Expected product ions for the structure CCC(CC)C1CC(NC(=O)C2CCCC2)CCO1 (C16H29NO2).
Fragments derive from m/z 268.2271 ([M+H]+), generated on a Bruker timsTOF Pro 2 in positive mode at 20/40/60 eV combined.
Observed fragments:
+++, 30-100% | 95.086, 172.170, 268.227
++, 5-30% | 67.055, 69.070, 74.060, 79.055, 81.070, 97.065, 114.092, 137.133, 170.118, 250.217
+, 0-5% | 71.049, 77.039, 93.070, 109.101, 111.117, 154.159, 155.143
